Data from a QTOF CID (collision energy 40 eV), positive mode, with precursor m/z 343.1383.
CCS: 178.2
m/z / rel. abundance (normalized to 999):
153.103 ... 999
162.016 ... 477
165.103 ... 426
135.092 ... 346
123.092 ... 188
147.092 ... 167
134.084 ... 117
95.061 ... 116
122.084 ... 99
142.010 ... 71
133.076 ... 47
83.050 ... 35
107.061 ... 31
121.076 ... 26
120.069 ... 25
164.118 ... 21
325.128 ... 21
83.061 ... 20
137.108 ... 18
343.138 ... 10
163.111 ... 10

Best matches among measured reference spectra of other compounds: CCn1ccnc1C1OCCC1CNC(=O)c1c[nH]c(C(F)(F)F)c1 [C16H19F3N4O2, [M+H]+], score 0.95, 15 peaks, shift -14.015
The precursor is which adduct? [M+H]+
Monoisotopic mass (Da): 342.1304
What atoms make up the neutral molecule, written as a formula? C15H17F3N4O2
Top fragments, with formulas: 165.103 C9H13N2O+; 162.016 C6H3F3NO+; 153.103 C8H13N2O+
Neutral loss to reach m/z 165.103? C6H5F3N2O
What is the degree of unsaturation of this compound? 8
What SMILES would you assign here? Cn1ccnc1C1OCCC1CNC(=O)c1c[nH]c(C(F)(F)F)c1
